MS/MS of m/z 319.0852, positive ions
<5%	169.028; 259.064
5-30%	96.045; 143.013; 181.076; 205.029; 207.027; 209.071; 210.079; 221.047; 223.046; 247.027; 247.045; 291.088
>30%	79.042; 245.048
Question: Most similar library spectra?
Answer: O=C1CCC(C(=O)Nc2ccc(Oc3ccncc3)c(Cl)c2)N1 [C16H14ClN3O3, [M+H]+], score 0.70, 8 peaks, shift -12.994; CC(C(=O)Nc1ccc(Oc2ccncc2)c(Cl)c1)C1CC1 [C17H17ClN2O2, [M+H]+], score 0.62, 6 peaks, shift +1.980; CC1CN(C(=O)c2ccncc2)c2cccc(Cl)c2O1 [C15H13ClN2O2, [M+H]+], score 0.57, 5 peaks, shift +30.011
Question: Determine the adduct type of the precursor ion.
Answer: [M+H]+
Question: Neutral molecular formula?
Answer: C16H15ClN2O3
Question: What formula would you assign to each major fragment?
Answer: 291.088 C15H16ClN2O2+; 247.027 C12H8ClN2O2+; 245.048 C13H10ClN2O+; 221.047 C11H10ClN2O+; 210.079 C13H10N2O+; 209.071 C13H9N2O+; 96.045 C5H6NO+; 79.042 C5H5N+
Question: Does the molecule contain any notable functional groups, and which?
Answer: amide; benzene ring; pyridine; aryl chloride
Question: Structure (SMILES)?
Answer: O=C(Nc1ccc(Oc2ccncc2)c(Cl)c1)C1CCCO1
Question: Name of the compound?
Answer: (2S)-N-[3-chloro-4-(pyridin-4-yloxy)phenyl]oxolane-2-carboxamide
Question: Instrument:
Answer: Bruker timsTOF Pro 2
Question: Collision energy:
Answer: 60 eV
Question: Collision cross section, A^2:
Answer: 183.1
